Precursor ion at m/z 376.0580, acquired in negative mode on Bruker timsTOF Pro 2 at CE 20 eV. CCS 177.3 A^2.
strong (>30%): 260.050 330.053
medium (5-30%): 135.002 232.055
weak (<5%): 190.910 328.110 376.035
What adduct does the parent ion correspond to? [M+HCOO]-. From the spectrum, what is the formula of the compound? C13H12F3N3O2S. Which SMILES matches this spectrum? O=C(c1nc2cnccc2s1)N1CCCC(O)(C(F)(F)F)C1.
